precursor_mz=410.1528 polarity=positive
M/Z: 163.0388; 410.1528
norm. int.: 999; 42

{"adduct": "[M+H]+", "formula": "C22H23N3O3S", "fragments": "163.0388 C9H7O3+", "smiles": "Cc1cc(C)c2sc(N3CCN(C(=O)c4ccc5c(c4)OCCO5)CC3)nc2c1", "instrument": "Orbitrap ID-X", "collision_energy": "30% (normalized)"}
